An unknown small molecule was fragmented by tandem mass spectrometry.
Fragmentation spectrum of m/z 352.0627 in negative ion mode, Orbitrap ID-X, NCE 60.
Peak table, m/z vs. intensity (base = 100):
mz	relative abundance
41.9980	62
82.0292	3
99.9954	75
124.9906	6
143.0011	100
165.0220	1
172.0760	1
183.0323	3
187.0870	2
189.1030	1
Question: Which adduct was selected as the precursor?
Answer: [M+Cl]-
Question: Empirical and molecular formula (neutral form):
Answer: C16H16ClN3O2
Question: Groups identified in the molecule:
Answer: amide; lactam; benzene ring; aryl chloride
Question: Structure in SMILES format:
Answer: O=C1CCC(NC(=O)c2cc(Cl)c[nH]2)C(c2ccccc2)N1
